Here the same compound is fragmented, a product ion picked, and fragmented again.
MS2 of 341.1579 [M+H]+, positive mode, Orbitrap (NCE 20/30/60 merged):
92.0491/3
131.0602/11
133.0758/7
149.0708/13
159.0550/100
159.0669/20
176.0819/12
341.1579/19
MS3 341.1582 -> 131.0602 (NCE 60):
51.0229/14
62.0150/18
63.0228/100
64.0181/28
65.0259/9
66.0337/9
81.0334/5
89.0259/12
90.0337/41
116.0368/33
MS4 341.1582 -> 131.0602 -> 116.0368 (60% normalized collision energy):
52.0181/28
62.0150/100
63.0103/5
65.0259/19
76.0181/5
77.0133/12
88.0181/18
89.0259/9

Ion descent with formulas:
C16H20F3N4O+ -(C8H13F3N2O)-> C8H7N2+ -(CH3)-> C7H4N2+
1. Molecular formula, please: C16H19F3N4O
2. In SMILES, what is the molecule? Cn1cnc2cc(C(=O)NC3CCN(CC(F)(F)F)CC3)ccc21
